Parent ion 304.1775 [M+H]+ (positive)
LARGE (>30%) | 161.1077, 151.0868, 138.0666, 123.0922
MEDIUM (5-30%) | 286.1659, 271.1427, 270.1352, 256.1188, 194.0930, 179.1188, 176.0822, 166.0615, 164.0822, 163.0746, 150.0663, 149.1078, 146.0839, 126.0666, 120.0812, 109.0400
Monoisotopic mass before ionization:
303.1695
Candidate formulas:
C12H22FN5O3 (-1.5 ppm), C15H21N5O2 (+2.3 ppm), C12H25ClF3N3 (+4.3 ppm), C10H22ClN9 (+5.1 ppm), C9H23F2N5O4 (-5.2 ppm); 14 CHNOPSFCl formulas within 10 ppm
What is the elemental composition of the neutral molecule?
C15H21N5O2
Which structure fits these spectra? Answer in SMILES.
COc1ccnc(NC2CCOC2c2c(C)nn(C)c2C)n1
Instrument:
Bruker timsTOF Pro 2
Which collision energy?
40 eV
Collision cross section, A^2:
171.2
